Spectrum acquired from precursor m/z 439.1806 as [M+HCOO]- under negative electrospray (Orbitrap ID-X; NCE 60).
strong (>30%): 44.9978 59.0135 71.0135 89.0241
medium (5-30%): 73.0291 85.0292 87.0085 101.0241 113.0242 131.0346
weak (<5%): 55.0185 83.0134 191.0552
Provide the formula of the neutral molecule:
C17H30O10
What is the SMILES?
CCC=CCCOC1OC(COC2OCC(O)C(O)C2O)C(O)C(O)C1O
Assigned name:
(Z)-3-Hexenylvicianoside
